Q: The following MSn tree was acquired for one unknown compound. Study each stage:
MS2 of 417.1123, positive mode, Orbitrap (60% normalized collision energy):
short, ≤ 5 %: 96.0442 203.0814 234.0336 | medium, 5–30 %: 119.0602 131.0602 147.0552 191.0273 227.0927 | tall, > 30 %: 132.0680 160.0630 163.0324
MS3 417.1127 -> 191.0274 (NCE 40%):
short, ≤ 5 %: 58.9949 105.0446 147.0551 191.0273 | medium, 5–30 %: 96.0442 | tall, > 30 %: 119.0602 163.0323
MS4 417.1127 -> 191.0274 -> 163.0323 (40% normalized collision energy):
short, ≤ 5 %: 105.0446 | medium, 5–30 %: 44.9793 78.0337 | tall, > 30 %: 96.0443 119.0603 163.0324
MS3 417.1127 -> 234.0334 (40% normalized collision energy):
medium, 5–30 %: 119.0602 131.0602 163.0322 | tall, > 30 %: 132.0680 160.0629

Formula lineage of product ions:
C21H17N6O2S+ -(C12H10N4O)-> C9H7N2OS+ -(CO)-> C8H7N2S+
PRECURSOR_TYPE: [M+H]+
What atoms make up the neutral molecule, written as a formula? C21H16N6O2S
Molecular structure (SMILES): c1ccn2c(=O)cc(CSc3n[nH]c(=O)c4cc(-c5ccc(C)cc5)nn34)nc2c1
